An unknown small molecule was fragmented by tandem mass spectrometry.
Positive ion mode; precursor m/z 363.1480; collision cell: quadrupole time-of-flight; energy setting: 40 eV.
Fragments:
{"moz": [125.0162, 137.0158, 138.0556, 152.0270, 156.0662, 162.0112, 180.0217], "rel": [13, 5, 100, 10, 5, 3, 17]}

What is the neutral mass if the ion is [M+H]+? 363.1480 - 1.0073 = 362.1407 Da.
97 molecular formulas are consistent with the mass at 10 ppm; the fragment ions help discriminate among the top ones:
C17H22N4O3S -1.5 ppm, 100%
C14H20F2N4O5 +1.5 ppm, 100%
C19H23ClN2O3 +2.8 ppm, 100%
C18H23N2O4P +3.3 ppm, 100%
Explained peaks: C19H23ClN2O3 ties C17H22N4O3S. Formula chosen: C19H23ClN2O3 (+2.8 ppm, RDBE 9).
What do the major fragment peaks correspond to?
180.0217 C9H7ClNO+, loss of C10H17NO2
152.0270 C8H7ClN+, loss of C11H17NO3
138.0556 C7H8NO2+, loss of C12H16ClNO
137.0158 C8H6Cl+, loss of C11H18N2O3
125.0162 C7H6Cl+, loss of C12H18N2O3; chlorobenzyl
Identified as CC(C)c1cc(C(=O)N2CC(c3ccccc3Cl)OCC2(C)C)no1 (molecular formula C19H23ClN2O3).
